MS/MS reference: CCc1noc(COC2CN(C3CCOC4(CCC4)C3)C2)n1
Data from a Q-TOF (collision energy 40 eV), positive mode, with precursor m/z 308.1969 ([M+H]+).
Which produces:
strong (>30%): 81.0703 [C6H9+] 82.0654 [C5H8N+] 86.0604 [C4H8NO+] 94.0656 [C6H8N+] 95.0861 [C7H11+] 110.0965 [C7H12N+] 112.0760 [C6H10NO+]
medium (5-30%): 79.0547 [C6H7+] 127.0873 [C6H11N2O+] 155.0820 [C7H11N2O2+] 180.1389 [C11H18NO+] 240.1360 [C11H18N3O3+]
